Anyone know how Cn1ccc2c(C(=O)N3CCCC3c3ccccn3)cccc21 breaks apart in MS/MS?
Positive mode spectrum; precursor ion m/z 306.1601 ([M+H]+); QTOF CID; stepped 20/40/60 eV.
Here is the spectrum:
# Intense
130.066 [C9H8N+] / 158.061 [C10H8NO+]
# Moderate
77.039 [C6H5+] / 103.055 [C8H7+] / 306.161 [C19H20N3O+]
# Faint
128.050 [C9H6N+]
